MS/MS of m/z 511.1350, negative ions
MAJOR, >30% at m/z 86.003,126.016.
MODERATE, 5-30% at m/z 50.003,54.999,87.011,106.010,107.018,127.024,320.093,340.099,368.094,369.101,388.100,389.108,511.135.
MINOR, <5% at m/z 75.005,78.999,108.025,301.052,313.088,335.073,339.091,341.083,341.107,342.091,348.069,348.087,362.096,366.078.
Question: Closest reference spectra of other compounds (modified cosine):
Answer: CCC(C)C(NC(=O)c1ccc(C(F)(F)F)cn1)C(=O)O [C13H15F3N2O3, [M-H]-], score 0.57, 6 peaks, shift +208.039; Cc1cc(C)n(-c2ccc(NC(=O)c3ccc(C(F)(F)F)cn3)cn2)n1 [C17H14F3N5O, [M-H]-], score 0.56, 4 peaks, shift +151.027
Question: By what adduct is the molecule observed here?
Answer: [M-H]-
Question: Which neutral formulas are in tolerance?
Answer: C17H34ClO13P (-0.5 ppm), C16H29ClF3N4O7P (+1.6 ppm), C24H22F2N6O3S (-3.8 ppm), C20H27ClF6O6 (+4.4 ppm); 261 CHNOPSFCl formulas within 5 ppm
Question: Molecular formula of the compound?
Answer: C24H22F2N6O3S
Question: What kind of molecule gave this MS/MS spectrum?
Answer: Organooxygen compounds / Carbonyl compounds
Question: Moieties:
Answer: ketone, aniline nitrogen, sulfonamide, benzene ring, pyridine, pyrimidine, aryl fluoride
Question: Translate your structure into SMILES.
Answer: CCN(C)S(=O)(=O)Nc1ccc(F)c(C(=O)c2c[nH]c3ncc(-c4cnc(C5CC5)nc4)cc23)c1F
Question: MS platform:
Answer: Orbitrap ID-X, MSn scans merged into one pseudo-MS2
Question: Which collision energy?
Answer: stepped or merged NCE 20/40/45/60
